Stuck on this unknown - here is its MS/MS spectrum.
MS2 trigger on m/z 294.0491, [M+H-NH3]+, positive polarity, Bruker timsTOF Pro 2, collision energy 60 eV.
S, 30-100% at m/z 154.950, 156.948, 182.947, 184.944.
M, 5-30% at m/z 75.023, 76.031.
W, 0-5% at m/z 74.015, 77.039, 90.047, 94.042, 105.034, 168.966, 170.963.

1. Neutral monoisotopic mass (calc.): 310.0681
2. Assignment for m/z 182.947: C7H4BrO+
3. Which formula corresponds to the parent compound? C14H19BrN2O
4. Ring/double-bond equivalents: 6
5. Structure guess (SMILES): CC1CCCN(C(=O)c2ccccc2Br)C1CN
